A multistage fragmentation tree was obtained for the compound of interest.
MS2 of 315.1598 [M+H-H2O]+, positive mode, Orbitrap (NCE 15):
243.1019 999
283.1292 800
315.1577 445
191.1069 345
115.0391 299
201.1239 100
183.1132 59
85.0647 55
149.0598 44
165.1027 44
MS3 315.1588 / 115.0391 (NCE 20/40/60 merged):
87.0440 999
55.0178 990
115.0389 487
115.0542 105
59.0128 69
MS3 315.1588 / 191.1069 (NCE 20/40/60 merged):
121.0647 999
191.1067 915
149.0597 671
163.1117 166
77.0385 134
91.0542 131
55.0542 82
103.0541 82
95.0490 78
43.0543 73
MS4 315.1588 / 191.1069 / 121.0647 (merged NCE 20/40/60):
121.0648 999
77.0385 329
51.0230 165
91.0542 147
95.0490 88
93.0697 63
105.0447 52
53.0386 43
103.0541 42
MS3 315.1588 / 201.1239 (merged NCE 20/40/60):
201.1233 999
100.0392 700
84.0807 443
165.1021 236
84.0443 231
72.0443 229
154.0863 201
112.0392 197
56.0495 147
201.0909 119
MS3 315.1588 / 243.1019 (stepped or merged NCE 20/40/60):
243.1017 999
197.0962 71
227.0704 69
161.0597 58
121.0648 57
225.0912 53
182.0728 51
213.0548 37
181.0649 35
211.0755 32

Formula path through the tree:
C19H23O4+, minus C7H8O2 gives C12H15O2+, minus C4H6O gives C8H9O+
C19H23O4+, minus C4H8O gives C15H15O3+
Elemental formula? C19H24O5. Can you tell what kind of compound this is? Benzenoids > Benzene and substituted derivatives > Diphenylethers. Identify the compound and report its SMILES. Oc1cc(C)cc(Oc2cc(C)c(CC(O)C(C)(C)O)c(O)c2)c1. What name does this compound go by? 1-[2-hydroxy-4-(3-hydroxy-5-methylphenoxy)-6-methylphenyl]-3-methylbutane-2,3-diol.
